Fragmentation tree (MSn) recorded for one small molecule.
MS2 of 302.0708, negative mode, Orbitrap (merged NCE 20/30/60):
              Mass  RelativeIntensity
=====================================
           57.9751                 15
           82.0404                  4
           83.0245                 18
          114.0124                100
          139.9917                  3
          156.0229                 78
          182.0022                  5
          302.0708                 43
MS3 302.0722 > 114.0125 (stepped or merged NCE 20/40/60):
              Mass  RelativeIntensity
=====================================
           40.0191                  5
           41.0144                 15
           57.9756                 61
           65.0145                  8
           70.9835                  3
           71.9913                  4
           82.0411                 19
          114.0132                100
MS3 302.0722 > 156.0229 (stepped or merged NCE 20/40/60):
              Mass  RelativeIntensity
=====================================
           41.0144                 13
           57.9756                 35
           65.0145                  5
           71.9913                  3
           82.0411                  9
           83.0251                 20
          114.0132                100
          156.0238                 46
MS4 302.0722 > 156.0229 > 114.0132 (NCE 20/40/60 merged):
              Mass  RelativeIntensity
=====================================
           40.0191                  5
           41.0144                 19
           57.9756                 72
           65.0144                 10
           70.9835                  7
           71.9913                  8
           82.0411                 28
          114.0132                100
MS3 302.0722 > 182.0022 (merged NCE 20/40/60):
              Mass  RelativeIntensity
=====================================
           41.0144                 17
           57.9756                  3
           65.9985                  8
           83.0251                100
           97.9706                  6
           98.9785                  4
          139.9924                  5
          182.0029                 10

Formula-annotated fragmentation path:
C13H12N5O2S- -(C10H8N2O2)-> C3H4N3S-
C13H12N5O2S- -(C8H6N2O)-> C5H6N3OS- -(C2H2O)-> C3H4N3S-
C13H12N5O2S- -(C7H8N2)-> C6H4N3O2S-
ADDUCT	[M-H]-
FORMULA	C13H13N5O2S
SMILES	CC(=O)Nc1nnc(CC(=O)NN=Cc2ccccc2)s1
NAME	N-{5-[2-(2-benzylidenehydrazino)-2-oxoethyl]-1,3,4-thiadiazol-2-yl}acetamide
